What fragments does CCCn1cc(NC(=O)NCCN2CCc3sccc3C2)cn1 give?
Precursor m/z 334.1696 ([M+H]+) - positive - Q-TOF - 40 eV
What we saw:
strong (over 30%): m/z 195.125
medium (5 to 30%): m/z 99.056 152.082 153.079 166.069
weak (up to 5%): m/z 73.077 110.035 124.088 126.103 183.096
Collision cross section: 187.9
